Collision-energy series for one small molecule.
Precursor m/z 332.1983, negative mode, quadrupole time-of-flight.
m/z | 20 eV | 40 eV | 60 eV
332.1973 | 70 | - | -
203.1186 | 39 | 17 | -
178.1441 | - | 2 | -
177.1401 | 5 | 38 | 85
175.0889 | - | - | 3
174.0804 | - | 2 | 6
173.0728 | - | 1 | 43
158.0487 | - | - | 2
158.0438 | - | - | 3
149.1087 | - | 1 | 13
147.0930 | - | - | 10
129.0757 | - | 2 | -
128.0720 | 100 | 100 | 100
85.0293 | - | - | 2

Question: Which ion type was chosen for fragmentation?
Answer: [M-H]-
Question: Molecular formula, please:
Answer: C18H27N3O3
Question: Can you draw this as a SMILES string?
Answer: CCC(C)c1nc(C)c(CC(=O)N2CCC(C)(C(=O)O)C2)c(C)n1
Question: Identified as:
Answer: 1-{2-[2-(butan-2-yl)-4,6-dimethylpyrimidin-5-yl]acetyl}-3-methylpyrrolidine-3-carboxylic acid
